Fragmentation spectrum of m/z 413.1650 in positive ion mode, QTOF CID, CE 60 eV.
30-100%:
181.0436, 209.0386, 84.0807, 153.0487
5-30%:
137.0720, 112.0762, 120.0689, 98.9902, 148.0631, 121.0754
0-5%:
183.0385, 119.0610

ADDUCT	[M+H]+
FORMULA	C21H24N4O3S
SMILES	O=C(Nc1ccccc1)C1CCCN(C(=O)Cc2csc(N3CCCC3=O)n2)C1
NAME	1-{2-[2-(2-oxopyrrolidin-1-yl)-1,3-thiazol-4-yl]acetyl}-N-phenylpiperidine-3-carboxamide
